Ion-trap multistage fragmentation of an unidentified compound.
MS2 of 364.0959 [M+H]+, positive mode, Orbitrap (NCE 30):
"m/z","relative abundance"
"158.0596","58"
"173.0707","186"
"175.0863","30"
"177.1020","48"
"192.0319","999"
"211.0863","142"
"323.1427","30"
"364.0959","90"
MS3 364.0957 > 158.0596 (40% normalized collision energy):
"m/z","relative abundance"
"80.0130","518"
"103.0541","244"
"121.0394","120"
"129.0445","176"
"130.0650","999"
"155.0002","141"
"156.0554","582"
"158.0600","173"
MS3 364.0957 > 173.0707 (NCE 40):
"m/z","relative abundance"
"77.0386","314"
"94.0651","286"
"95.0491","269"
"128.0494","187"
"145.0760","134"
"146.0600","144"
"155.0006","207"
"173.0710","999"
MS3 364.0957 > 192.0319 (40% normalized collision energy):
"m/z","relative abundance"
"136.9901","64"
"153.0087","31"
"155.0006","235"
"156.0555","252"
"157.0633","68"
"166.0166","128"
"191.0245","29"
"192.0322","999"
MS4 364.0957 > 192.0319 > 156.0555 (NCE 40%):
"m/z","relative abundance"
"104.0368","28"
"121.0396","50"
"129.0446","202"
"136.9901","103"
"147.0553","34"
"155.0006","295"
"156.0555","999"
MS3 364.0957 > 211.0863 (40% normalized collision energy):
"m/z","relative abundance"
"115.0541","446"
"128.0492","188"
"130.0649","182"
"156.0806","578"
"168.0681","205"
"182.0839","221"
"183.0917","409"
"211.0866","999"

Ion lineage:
C19H15ClN5O+ -(C9H6ClN3)-> C10H9N2O+
C19H15ClN5O+ -(C10H8N2O)-> C9H7ClN3+ -(ClH)-> C9H6N3+
C19H15ClN5O+ -(C6H4ClN3)-> C13H11N2O+
Question: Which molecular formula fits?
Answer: C19H14ClN5O
Question: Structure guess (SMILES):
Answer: N#Cc1cnc(N2CC(n3nc(-c4ccccc4)ccc3=O)C2)c(Cl)c1
